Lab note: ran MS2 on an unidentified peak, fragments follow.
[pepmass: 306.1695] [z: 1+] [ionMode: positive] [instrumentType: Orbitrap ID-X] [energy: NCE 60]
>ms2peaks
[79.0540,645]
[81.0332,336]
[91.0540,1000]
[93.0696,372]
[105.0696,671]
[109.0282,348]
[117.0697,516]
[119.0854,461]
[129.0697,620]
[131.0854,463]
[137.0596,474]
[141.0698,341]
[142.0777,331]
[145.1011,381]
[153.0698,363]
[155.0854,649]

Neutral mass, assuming [M+NH4]+: 306.1695 - 18.0338 = 288.1357 Da.
A 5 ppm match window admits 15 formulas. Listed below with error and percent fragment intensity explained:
C17H20O4 -1.7 ppm, 95%
C18H21FS +3.0 ppm, 85%
C10H17FN6O3 +3.7 ppm, 80%
C8H14F2N10 -4.9 ppm, 85%
C17H20O4 accounts for m/z 137.0596 as C8H9O2+, something the runner-up C18H21FS cannot do.
The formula C17H20O4 best accounts for the observed fragments, at -1.7 ppm and RDBE 8.
Annotated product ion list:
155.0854 C12H11+, loss of C5H13NO4
137.0596 C8H9O2+, loss of C9H15NO2
131.0854 C10H11+, loss of C7H13NO4
129.0697 C10H9+, loss of C7H15NO4
119.0854 C9H11+, loss of C8H13NO4
117.0697 C9H9+, loss of C8H15NO4
105.0696 C8H9+, loss of C9H15NO4
91.0540 C7H7+, loss of C10H17NO4
79.0540 C6H7+, loss of C11H17NO4
Final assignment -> Zaluzanin D, C17H20O4, O(C(C)=O)C1CC2C(=C)CCC3C(=C)C(=O)OC3C2C1=C
Ontology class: Lipids and lipid-like molecules > Prenol lipids > Terpene lactones
Most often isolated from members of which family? Asteraceae
